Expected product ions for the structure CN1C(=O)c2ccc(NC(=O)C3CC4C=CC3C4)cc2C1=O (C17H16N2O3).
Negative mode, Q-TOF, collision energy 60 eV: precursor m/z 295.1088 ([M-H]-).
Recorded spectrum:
S (> 30 %): m/z 160.0274 [C8H4N2O2-], 175.0510 [C9H7N2O2-]
M (5–30 %): m/z 161.0115, 176.0351 [C9H6NO3-], 199.0143 [C10H3N2O3-], 199.0506 [C11H7N2O2-], 214.0380 [C11H6N2O3-], 229.0615 [C12H9N2O3-]
CCS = 184.9
